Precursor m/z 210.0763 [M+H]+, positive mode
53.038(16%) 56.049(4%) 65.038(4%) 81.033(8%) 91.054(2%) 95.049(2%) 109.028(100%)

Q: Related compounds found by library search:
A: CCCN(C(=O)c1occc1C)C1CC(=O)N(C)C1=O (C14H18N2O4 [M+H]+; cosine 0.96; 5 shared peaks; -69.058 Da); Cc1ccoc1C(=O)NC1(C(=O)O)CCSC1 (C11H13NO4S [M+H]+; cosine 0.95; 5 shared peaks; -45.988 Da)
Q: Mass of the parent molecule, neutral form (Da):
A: 209.0688
Q: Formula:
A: C10H11NO4
Q: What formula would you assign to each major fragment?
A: 109.028 C6H5O2+, 81.033 C5H5O+, 65.038 C5H5+, 56.049 C3H6N+, 53.038 C4H5+
Q: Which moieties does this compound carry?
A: carboxylic acid; amide; furan
Q: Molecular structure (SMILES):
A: Cc1ccoc1C(=O)NC1(C(=O)O)CC1
Q: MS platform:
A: Orbitrap ID-X
Q: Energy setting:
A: 60% (normalized)
